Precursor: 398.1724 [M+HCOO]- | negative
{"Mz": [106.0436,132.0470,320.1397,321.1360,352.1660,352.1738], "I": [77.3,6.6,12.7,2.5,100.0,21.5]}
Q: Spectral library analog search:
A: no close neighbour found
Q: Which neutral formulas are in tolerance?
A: C11H25FN7O3P (+0.4 ppm), C20H23N3O3 (+0.7 ppm), C12H24F5N3O3 (+1.2 ppm), C10H24FN9O2S (-4.5 ppm), C13H28N3O6P (+7.4 ppm); 46 CHNOPSFCl formulas within 10 ppm
Q: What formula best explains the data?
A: C20H23N3O3
Q: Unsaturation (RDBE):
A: 11
Q: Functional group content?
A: amide; lactam; methoxy; benzene ring; pyridine
Q: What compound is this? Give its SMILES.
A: C1(CNC(=O)Cc2ccccc2OC)CC(=O)N(C)C1c1ccncc1
Q: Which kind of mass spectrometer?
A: Bruker timsTOF Pro 2
Q: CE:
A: 20/40/60 eV combined
Q: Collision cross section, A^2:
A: 192.8
